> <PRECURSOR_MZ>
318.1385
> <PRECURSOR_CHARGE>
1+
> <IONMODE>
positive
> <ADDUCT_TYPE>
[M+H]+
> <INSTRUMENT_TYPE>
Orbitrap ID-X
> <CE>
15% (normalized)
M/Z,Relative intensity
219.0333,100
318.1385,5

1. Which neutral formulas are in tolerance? C15H19N5OS (+0.6 ppm), C12H20FN5O2S (-3.0 ppm), C12H17F2N5O3 (+4.0 ppm), C9H22Cl2FN7 (+4.6 ppm), C13H24N3O2PS (-4.6 ppm); 21 CHNOPSFCl formulas within 5 ppm
2. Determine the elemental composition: C15H19N5OS
3. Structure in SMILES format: O=C(CSc1ccc(-n2cccn2)nn1)NC1CCCCC1
